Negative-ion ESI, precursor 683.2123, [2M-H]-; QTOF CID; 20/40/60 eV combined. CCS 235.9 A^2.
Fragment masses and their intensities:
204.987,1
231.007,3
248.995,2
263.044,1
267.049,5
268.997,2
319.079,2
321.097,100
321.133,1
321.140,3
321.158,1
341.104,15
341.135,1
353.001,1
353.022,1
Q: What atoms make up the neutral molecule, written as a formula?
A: C15H14F4N4O
Q: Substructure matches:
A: amide, benzene ring, piperidine, trifluoromethyl, aryl fluoride
Q: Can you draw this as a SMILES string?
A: O=C(c1cc(C(F)(F)F)ccc1F)N1CCCCC1c1nc[nH]n1
